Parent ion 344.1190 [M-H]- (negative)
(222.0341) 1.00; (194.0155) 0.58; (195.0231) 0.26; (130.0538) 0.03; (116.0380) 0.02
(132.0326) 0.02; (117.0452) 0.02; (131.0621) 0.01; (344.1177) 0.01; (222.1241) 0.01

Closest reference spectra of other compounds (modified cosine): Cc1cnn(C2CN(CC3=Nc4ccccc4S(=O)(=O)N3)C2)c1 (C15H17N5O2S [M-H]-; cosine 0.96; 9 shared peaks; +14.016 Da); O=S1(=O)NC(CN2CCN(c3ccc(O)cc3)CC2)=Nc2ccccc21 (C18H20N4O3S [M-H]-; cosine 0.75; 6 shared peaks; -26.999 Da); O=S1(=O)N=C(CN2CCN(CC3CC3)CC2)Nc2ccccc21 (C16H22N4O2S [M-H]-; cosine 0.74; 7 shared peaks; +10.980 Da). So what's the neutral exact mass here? 345.1259. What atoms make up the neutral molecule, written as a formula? C16H19N5O2S. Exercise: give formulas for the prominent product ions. 222.0341 C9H8N3O2S-, 195.0231 C8H7N2O2S-. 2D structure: Cc1cc(C)n(C2CN(CC3=Nc4ccccc4S(=O)(=O)N3)C2)n1. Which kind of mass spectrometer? Bruker timsTOF Pro 2. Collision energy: 40 eV. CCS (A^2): 181.4.
